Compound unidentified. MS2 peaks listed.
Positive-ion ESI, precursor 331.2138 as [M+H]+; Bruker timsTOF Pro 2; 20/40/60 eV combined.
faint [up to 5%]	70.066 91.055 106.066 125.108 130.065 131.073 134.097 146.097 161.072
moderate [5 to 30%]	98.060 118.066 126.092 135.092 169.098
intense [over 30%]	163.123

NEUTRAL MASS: 330.2056
PRECURSOR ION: C18H27N4O2+
FRAGMENTS: 169.098 C8H13N2O2+; 163.123 C10H15N2+; 126.092 C7H12NO+; 118.066 C8H8N+; 98.060 C5H8NO+
DIAGNOSTIC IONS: 70.066 = pyrrolinium (proline/pyrrolidine immonium)
FORMULA: C18H26N4O2
RDBE: 8
GROUPS: lactam; aniline nitrogen; urea; benzene ring; pyrrolidine
SMILES: O=C1CCCN1CCCNC(=O)N1CCC(Nc2ccccc2)C1
